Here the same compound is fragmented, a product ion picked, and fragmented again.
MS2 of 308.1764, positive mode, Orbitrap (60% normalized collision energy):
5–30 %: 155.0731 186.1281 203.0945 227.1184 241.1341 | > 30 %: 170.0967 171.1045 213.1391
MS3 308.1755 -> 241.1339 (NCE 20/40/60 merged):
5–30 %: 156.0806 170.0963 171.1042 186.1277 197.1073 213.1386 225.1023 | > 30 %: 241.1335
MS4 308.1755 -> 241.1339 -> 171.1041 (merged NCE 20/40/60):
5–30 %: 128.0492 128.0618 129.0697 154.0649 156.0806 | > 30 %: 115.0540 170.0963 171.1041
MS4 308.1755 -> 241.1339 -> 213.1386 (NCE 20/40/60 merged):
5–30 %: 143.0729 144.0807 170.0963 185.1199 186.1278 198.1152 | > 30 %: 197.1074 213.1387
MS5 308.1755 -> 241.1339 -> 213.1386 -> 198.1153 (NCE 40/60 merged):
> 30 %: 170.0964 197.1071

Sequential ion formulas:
C19H22N3O+ -(C4H5N)-> C15H17N2O+ -(C3H4NO)-> C12H13N+
C19H22N3O+ -(C4H5N)-> C15H17N2O+ -(CO)-> C14H17N2+ -(CH3)-> C13H14N2+
- Adduct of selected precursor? [M+H]+
- Give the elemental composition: C19H21N3O
- Identify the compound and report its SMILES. CC(C)c1cc(C(=O)NCCn2cccc2)c2ccccc2n1
